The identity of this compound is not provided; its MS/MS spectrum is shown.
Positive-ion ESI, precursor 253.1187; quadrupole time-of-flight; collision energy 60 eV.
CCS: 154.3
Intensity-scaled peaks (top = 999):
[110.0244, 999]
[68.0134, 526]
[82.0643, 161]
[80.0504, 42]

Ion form [M+H]+; neutral M computed as 253.1187 - 1.0073 = 252.1114.
15 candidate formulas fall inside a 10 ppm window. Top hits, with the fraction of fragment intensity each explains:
C12H16N2O4 +1.7 ppm, 100%
C10H18F2N2OS +2.5 ppm, 42%
C9H17FN2O5 -2.9 ppm, 70%
C13H12N6 -3.7 ppm, 42%
C10H13FN6O -8.2 ppm, 42%
C12H16N2O4 explains the most fragment signal, so it is taken as the formula (+1.7 ppm, 6 rings plus double bonds).
Peak-by-peak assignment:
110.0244 C5H4NO2+, loss of C7H13NO2
82.0643 C5H8N+, loss of C7H9NO4
80.0504 C5H6N+, loss of C7H11NO4
68.0134 C3H2NO+, loss of C9H15NO3
Structural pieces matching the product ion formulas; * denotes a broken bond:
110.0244 *C(=O)c1ncoc1C
82.0643 *C1CCN(*)CC1
80.0504 *C1CCN(*)CC1
68.0134 *c1ncoc1*
Note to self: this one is N1(C(=O)c2ncoc2C)CCC(CC(=O)O)CC1, C12H16N2O4.
